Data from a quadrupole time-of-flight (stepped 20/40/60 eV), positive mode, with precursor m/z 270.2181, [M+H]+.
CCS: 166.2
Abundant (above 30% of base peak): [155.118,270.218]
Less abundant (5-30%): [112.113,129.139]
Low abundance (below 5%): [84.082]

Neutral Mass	269.2103
Precursor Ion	C14H28N3O2+
Fragments	155.118 C8H15N2O+, 129.139 C7H17N2+, 112.113 C7H14N+, 84.082 C5H10N+
Formula	C14H27N3O2
Rdbe	3
Groups	methoxy; tertiary amine; urea
Smiles	COC1(CNC(=O)NC2CCC(N(C)C)C2)CCC1
Name	1-[3-(dimethylamino)cyclopentyl]-3-[(1-methoxycyclobutyl)methyl]urea
